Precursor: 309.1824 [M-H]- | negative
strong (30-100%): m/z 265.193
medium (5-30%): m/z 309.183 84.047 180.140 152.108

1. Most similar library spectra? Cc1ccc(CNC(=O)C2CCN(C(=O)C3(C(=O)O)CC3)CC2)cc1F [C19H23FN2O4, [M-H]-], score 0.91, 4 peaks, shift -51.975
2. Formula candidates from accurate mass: C9H26N8O2S (-0.9 ppm), C16H26N2O4 (+1.4 ppm), C17H27FN2S (+5.7 ppm), C16H27ClN4 (-8.9 ppm), C13H30N2O4S (-9.5 ppm); 21 CHNOPSFCl formulas within 10 ppm
3. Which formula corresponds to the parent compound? C16H26N2O4
4. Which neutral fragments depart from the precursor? CO2 (carbon dioxide) to 265.193
5. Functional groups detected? carboxylic acid; amide; piperidine
6. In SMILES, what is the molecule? CC(C)C(C)NC(=O)C1CCN(C(=O)C2(C(=O)O)CC2)CC1
7. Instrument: Bruker timsTOF Pro 2
8. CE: stepped 20/40/60 eV
9. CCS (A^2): 173.7
